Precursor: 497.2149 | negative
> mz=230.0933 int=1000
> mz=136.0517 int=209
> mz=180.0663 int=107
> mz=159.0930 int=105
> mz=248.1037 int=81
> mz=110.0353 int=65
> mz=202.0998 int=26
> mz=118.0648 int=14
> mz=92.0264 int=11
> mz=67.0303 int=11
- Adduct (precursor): [2M-H]-
- Predicted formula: C12H15N3O3
- Proposed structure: O=C(NC1CC2CC(C(=O)O)CC21)c1ccn[nH]1
- Which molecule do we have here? rac-(1R,5R,6S)-6-(1H-pyrazole-5-amido)bicyclo[3.2.0]heptane-3-carboxylic acid
- Instrument: Bruker timsTOF Pro 2
- Energy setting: 60 eV
- CCS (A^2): 217.5
